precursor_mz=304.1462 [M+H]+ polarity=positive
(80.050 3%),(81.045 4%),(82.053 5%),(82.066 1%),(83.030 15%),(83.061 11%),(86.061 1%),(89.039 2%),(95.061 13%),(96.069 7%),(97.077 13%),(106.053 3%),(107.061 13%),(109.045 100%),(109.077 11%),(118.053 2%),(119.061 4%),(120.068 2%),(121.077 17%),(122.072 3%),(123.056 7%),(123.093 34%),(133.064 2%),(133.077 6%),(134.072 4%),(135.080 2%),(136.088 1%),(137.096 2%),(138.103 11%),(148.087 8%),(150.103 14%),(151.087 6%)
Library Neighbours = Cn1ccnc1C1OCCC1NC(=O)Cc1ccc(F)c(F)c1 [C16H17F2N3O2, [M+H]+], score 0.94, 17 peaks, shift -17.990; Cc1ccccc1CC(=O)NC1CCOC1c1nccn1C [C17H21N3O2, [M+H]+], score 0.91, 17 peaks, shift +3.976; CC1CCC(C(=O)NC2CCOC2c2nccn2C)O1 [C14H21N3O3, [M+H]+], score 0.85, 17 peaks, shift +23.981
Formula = C16H18FN3O2
Smiles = Cn1ccnc1C1OCCC1NC(=O)Cc1ccc(F)cc1
Name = 2-(4-fluorophenyl)-N-[(2S,3S)-2-(1-methyl-1H-imidazol-2-yl)oxolan-3-yl]acetamide
Instrument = Bruker timsTOF Pro 2
Collision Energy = 60 eV
Ccs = 169.1
